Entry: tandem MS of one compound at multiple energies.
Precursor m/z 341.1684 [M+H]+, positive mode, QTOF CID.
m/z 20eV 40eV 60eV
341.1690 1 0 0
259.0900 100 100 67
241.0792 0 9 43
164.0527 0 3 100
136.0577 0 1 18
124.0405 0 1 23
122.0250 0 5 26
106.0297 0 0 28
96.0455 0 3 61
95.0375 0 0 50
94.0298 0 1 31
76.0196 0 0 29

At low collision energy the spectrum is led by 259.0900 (C11H13F2N2O3+); at high energy, 164.0527 (C6H8F2NO2+) takes over.
1. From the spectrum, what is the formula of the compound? C17H22F2N2O3
2. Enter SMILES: C1(Oc2cc(C(=O)N3CCOC(C(F)F)C3)ccn2)CCCCC1
3. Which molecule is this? 4-[2-(cyclohexyloxy)pyridine-4-carbonyl]-2-(difluoromethyl)morpholine
